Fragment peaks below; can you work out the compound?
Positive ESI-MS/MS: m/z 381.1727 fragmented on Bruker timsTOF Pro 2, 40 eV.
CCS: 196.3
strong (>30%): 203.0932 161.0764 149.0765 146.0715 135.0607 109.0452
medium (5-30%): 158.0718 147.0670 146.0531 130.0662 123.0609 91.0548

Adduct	[M+H]+
Neutral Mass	380.1649
Diagnostic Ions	109.0452 = fluorobenzyl
Formula	C21H21FN4O2
Smiles	O=C(Cn1cc(-c2ccccc2)nn1)NC1(c2cccc(F)c2)CCOCC1
Name	N-[4-(3-fluorophenyl)oxan-4-yl]-2-(4-phenyl-1H-1,2,3-triazol-1-yl)acetamide
